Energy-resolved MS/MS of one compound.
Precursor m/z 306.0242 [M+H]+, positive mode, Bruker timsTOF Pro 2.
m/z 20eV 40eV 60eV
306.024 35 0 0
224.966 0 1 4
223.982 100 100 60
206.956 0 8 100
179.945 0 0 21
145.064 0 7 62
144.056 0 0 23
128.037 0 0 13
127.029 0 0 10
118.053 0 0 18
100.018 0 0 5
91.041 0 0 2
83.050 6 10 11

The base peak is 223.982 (C8H7BrN3+) when the collision energy is low and 206.956 (C8H4BrN2+) when it is high.
{"formula": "C13H12BrN3O", "smiles": "n1c(NC(=O)C2CC2C)ccc2cc(Br)cnc12"}
